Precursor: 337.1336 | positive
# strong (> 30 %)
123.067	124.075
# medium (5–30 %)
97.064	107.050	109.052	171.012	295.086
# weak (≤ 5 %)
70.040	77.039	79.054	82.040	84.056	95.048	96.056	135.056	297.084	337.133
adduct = [M+H]+
formula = C15H20N4O3S
smiles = Cc1cc(S(=O)(=O)N2CCCn3ncnc32)ccc1OC(C)C
instrument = Bruker timsTOF Pro 2
collision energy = 40 eV
ccs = 179.3
